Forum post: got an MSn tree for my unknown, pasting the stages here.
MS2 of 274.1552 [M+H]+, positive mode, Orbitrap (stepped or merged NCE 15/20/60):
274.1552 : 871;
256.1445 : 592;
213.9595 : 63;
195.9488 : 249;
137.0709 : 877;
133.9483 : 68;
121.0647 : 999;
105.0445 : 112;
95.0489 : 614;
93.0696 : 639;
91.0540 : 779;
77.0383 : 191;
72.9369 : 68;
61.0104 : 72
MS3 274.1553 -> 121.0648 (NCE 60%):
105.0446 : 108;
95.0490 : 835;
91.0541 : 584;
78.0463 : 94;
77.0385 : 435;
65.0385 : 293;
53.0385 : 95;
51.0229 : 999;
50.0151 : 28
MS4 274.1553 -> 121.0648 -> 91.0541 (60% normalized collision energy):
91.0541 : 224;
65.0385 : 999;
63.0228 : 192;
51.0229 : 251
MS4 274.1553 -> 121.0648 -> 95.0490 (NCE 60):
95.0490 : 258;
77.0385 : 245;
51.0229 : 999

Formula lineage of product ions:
C15H20N3O2+ -(C7H11N3O)-> C8H9O+ -(CH2O)-> C7H7+
C15H20N3O2+ -(C7H11N3O)-> C8H9O+ -(C2H2)-> C6H7O+
{"formula": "C15H19N3O2", "smiles": "CCc1nn(C)cc1C(=O)NCc1ccc(CO)cc1"}
